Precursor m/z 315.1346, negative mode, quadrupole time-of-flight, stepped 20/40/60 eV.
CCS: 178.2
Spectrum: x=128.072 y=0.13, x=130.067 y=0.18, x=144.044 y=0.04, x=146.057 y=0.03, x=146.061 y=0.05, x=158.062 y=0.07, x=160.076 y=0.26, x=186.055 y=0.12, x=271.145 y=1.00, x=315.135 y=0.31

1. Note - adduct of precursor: [M-H]-
2. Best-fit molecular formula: C17H20N2O4
3. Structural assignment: O=C(O)CC1CCCN1C(=O)CN1C(=O)CCc2ccccc21
